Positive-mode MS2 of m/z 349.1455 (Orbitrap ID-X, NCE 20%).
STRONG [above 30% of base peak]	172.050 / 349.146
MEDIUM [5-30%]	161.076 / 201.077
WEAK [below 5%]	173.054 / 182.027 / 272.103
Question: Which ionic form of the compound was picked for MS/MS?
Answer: [M+H]+
Question: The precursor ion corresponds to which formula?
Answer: C20H18FN4O+
Question: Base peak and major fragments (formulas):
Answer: 201.077 C10H9N4O+; 172.050 C9H6N3O+; 161.076 C11H10F+
Question: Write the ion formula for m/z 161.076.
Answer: C11H10F+
Question: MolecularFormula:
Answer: C20H17FN4O
Question: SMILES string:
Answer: c1(C(=O)N2CC=C(c3ccc(F)cc3)CC2)ccc(-n2cncn2)cc1
